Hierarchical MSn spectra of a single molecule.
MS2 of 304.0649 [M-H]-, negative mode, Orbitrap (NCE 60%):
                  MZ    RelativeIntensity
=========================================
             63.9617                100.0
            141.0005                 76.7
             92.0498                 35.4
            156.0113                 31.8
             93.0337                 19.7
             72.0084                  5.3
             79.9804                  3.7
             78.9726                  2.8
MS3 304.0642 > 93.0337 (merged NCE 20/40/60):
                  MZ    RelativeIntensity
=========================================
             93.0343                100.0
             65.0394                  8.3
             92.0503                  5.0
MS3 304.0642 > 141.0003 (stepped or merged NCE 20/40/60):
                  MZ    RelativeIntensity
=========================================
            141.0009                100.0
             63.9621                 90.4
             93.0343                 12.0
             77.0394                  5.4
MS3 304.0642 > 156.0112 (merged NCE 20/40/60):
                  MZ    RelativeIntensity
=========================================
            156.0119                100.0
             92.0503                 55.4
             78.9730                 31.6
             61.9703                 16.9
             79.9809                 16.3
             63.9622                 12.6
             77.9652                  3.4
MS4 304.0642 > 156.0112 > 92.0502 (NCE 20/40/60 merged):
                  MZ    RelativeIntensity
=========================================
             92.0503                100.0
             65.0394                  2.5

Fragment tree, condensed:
C15H14NO4S- -(C9H8O2)-> C6H6NO2S-
formula	C15H15NO4S
smiles	O=C(O)C(Cc1ccccc1)NS(=O)(=O)c1ccccc1
name	(S)-3-phenyl-2-(phenylsulfonamido)propanoic acid
